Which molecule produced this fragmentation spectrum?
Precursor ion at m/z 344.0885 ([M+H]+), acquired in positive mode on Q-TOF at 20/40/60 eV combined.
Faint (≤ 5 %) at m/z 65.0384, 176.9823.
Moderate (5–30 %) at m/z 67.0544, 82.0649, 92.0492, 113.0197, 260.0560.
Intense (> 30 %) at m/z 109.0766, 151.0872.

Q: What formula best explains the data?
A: C14H15F2N3O3S
Q: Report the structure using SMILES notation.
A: Cc1nc(C2(NS(=O)(=O)c3cc(F)ccc3F)CCCC2)no1
